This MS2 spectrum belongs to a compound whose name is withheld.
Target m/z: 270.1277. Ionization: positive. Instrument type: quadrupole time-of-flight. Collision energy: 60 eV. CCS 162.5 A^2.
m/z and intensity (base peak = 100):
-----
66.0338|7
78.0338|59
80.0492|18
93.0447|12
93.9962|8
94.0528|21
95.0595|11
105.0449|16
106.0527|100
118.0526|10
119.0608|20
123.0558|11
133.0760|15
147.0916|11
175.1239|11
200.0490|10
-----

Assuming [M+H]+, what neutral mass results? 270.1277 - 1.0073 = 269.1204 Da.
Within 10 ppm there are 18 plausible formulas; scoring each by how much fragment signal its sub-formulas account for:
C10H13F2N7 +1.4 ppm, 94%
C12H19N3O2S +2.3 ppm, 100%
C7H14F3N7O -2.9 ppm, 60%
C9H18ClF2N5 -5.4 ppm, 45%
Unlike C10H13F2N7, C12H19N3O2S can explain m/z 93.9962, namely as CH4NO2S+.
C12H19N3O2S is favoured by the fragmentation data (+2.3 ppm; RDBE 5).
Can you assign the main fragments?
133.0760 C8H9N2+, loss of C4H11NO2S
119.0608 C7H7N2+, loss of C5H13NO2S
106.0527 C6H6N2+, loss of C6H14NO2S
105.0449 C6H5N2+, loss of C6H15NO2S
94.0528 C5H6N2+, loss of C7H14NO2S
80.0492 C5H6N+, loss of C7H14N2O2S
78.0338 C5H4N+, loss of C7H16N2O2S
Identity: 6-(azepan-1-yl)-N-methylpyridine-3-sulfonamide, C12H19N3O2S, structure CNS(=O)(=O)c1ccc(N2CCCCCC2)nc1.
